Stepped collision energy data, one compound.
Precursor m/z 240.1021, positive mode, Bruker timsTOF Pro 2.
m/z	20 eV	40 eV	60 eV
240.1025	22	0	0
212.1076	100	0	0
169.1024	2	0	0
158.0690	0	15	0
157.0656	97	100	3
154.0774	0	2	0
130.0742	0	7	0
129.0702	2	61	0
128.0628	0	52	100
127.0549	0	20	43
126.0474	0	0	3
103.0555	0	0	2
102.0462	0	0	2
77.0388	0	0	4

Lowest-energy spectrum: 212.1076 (C14H14NO+) on top. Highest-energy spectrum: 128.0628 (C10H8+) on top.
adduct	[M+H-NH3]+
fragments	212.1076 C14H14NO+; 157.0656 C11H9O+; 129.0702 C10H9+; 128.0628 C10H8+; 127.0549 C10H7+
formula	C15H16N2O2
smiles	NC(=O)C1(NC(=O)c2ccc3c(c2)CCC=C3)CC1
